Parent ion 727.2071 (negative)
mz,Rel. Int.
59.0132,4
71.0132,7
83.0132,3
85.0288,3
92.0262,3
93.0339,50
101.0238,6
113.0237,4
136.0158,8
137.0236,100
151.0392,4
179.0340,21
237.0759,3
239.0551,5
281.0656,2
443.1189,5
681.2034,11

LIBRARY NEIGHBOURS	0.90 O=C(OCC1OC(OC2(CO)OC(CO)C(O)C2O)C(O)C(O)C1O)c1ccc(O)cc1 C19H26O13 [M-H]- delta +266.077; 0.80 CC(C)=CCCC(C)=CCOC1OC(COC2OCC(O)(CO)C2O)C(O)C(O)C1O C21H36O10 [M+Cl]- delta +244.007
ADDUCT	[M+HCOO]-
FORMULA	C31H38O17
CLASS	Hydroxycinnamic acids and derivatives
SMILES	COc1cc(C=CC(=O)OC2C(O)C(CO)OC2(CO)OC2OC(COC(=O)c3ccc(O)cc3)C(O)C(O)C2O)cc(OC)c1OC
NAME	Tenuifoliside A
INSTRUMENT	Orbitrap ID-X
COLLISION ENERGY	merged NCE 15/20/60
